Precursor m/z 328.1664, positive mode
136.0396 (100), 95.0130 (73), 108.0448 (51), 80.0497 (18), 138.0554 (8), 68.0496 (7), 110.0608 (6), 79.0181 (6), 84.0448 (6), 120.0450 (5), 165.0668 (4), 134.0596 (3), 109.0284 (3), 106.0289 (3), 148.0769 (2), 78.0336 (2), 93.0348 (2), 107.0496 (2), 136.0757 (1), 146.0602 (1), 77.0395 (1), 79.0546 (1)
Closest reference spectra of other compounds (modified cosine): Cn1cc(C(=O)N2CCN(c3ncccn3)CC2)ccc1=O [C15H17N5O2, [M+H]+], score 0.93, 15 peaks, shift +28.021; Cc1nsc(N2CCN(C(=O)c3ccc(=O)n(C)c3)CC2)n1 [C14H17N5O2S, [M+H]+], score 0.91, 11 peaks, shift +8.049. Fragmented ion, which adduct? [M+H]+. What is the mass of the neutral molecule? 327.1583. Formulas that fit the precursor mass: C16H26NO4P (-2.5 ppm), C18H21N3O3 (+2.5 ppm), C12H22N7O2P (+5.7 ppm), C15H22F5NO (-9.3 ppm); 36 CHNOPSFCl formulas within 10 ppm. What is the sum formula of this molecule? C18H21N3O3. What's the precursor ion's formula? C18H22N3O3+. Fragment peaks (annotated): 138.0554 C7H8NO2+; 136.0396 C7H6NO2+; 110.0608 C6H8NO+; 108.0448 C6H6NO+; 84.0448 C4H6NO+; 80.0497 C5H6N+; 79.0181 C5H3O+; 68.0496 C4H6N+. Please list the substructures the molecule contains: amide, methoxy, aniline nitrogen, benzene ring, pyridine, piperazine. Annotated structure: COc1cccc(N2CCN(C(=O)c3ccc(=O)n(C)c3)CC2)c1. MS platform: Bruker timsTOF Pro 2. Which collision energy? 60 eV. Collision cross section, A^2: 185.0.
